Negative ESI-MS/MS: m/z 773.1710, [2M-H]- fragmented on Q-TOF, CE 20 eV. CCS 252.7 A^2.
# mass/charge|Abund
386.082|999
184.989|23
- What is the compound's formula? C18H17N3O5S
